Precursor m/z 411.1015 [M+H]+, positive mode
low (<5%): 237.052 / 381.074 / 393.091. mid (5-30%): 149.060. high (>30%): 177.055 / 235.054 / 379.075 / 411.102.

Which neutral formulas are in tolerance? C21H18N2O5S (+1.4 ppm), C22H19FN2OS2 (+4.7 ppm), C17H9F3N10 (-5.2 ppm), C25H18N2S2 (+7.5 ppm), C24H20F2S2 (-7.9 ppm); 241 CHNOPSFCl formulas within 10 ppm. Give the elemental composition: C21H18N2O5S. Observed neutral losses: CH4O (methanol) to 379.075. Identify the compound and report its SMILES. COC(=O)Cc1ccccc1C(=O)Nc1nc(-c2ccc3c(c2)OCCO3)cs1. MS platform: Bruker timsTOF Pro 2. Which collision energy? 20 eV. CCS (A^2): 198.4.
